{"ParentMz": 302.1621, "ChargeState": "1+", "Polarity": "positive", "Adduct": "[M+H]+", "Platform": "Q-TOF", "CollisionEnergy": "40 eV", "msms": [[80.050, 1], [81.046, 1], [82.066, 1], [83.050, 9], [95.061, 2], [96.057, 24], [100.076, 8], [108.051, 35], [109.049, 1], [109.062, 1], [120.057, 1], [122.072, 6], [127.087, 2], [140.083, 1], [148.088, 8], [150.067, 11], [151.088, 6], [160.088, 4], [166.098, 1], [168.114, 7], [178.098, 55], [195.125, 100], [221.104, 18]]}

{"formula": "C15H19N5O2", "name": "3-methyl-N-[(3S,4S)-3-[(pyrimidin-4-yl)amino]oxan-4-yl]-1H-pyrrole-2-carboxamide", "smiles": "Cc1cc[nH]c1C(=O)NC1CCOCC1Nc1ccncn1"}
